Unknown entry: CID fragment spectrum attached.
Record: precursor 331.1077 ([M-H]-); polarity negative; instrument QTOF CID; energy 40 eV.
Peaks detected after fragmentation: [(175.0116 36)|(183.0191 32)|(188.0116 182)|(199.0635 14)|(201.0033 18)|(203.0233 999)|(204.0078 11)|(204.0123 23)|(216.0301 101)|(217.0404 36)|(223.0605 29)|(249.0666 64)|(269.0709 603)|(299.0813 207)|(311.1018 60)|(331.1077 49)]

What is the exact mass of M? 332.1148
Which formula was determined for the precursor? C15H15F4N2O2-
Fragmentation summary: 299.0813 C14H11F4N2O-, 269.0709 C13H9F4N2-, 203.0233 C8H3F4N2-
Which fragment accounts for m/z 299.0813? C14H11F4N2O-
What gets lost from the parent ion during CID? CH4O (methanol) to 299.0813
Based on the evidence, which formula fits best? C15H16F4N2O2
What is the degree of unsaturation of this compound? 7
Which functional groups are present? methoxy, aniline nitrogen, nitrile, benzene ring, trifluoromethyl, aryl fluoride
Q: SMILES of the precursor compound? COC1(CNc2cc(C(F)(F)F)c(F)cc2C#N)CCOCC1
